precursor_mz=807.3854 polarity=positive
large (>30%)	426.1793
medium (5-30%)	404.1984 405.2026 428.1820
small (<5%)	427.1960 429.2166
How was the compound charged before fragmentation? [2M+H]+. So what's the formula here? C24H25N3O3. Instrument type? Bruker timsTOF Pro 2. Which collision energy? 20 eV. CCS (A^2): 275.9.
